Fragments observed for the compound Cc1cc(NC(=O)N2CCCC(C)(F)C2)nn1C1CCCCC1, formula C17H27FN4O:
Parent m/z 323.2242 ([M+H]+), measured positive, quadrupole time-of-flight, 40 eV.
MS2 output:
Large, > 30 %: 98.0971 [C6H12N+]; 124.0512 [C5H6N3O+] | Medium, 5–30 %: 83.0866 [C6H11+]; 118.1034 [C6H13FN+]; 206.1295 [C11H16N3O+]; 221.1409 [C11H17N4O+] | Small, ≤ 5 %: 70.0663 [C4H8N+]; 144.0827 [C7H11FNO+]; 241.1465 [C11H18FN4O+]
